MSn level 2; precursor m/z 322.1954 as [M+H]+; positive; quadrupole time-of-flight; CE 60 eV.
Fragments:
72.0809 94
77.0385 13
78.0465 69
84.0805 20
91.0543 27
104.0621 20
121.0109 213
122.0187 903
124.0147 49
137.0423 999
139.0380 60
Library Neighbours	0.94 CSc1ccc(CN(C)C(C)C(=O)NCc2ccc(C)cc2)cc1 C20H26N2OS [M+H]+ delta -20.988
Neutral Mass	321.1875
Formula	C17H27N3OS
Precursor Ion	C17H28N3OS+
Fragments	137.0423 C8H9S+, 122.0187 C7H6S+, 121.0109 C7H5S+
Diagnostic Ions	91.0543 = benzyl/tropylium
Smiles	CCN(C)CC1CCN(C(=O)NCc2ccc(SC)cc2)C1
